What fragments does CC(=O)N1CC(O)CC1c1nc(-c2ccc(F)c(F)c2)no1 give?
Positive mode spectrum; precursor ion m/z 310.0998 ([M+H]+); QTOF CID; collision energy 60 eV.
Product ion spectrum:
86.060  100 (C4H8NO+)
68.050  66 (C4H6N+)
CCS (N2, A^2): 166.5
